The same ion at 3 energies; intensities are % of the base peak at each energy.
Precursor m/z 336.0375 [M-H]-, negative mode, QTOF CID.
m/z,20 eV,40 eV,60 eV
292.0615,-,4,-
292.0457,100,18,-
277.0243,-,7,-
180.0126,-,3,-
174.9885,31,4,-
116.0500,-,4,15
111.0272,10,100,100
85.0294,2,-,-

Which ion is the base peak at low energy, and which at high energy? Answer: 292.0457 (C14H14NO2S2-) and 111.0272 (C6H7S-), respectively.
formula: C15H15NO4S2
smiles: CCc1ccc(S(=O)(=O)N2CC(C(=O)O)c3ccccc32)s1
